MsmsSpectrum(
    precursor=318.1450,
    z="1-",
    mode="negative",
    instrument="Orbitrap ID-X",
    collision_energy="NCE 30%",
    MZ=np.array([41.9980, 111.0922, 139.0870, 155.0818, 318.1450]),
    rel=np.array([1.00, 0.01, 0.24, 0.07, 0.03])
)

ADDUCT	[M-H]-
FORMULA	C16H21N3O4
DIAGNOSTIC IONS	41.9980 = cyanate
SMILES	CCC(CC)C(=O)Nc1nonc1-c1ccc(OC)c(OC)c1
